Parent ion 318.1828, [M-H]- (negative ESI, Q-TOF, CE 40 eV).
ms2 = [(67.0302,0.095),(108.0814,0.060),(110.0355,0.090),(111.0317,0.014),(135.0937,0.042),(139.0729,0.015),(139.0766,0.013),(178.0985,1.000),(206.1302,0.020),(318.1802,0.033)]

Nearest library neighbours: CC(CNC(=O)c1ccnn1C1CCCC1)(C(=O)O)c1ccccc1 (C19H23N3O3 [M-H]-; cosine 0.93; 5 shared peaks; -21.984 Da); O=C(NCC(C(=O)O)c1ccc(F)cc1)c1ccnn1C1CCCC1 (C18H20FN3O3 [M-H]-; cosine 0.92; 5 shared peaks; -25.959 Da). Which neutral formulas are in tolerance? C10H25N9OS (-0.6 ppm), C17H25N3O3 (+1.5 ppm), C16H30ClNO3 (-4.2 ppm), C17H28ClF2N (+7.0 ppm); 17 CHNOPSFCl formulas within 10 ppm. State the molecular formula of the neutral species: C17H25N3O3. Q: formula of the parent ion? C17H24N3O3-. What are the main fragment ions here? 178.0985 C9H12N3O-; 110.0355 C4H4N3O-; 67.0302 C3H3N2-. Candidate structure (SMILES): C(C(=O)O)C1(NC(=O)c2ccnn2C2CCCC2)CCCCC1.
